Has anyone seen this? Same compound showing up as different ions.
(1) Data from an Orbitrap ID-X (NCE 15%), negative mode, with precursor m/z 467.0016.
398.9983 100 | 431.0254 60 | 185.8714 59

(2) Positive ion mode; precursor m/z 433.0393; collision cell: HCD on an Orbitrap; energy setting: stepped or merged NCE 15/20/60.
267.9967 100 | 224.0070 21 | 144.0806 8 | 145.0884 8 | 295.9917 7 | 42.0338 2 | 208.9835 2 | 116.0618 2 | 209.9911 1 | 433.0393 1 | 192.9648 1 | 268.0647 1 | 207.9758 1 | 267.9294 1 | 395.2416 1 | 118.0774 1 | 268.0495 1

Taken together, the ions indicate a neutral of 432.0322 from 467.0016 as [M+Cl]-, 432.0320 from 433.0393 as [M+H]+.
Neutral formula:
C19H17BrN2O5
Major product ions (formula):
from the [M+H]+ precursor, 295.9917 C12H11BrNO3+; 267.9967 C11H11BrNO2+; 224.0070 C10H11BrN+; 145.0884 C10H11N+; 144.0806 C10H10N+
Connectivity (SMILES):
COC(=O)N1CCc2ccc(Br)cc2C1C(=O)Nc1ccc2c(c1)OCO2
